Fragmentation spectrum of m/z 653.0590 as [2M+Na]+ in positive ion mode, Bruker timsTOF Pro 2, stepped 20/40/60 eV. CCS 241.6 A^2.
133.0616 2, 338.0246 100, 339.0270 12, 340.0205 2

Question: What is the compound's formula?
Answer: C11H13N3O4S2
Question: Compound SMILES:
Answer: Cc1cc(S(=O)(=O)N(C)c2ccn(C)n2)sc1C(=O)O
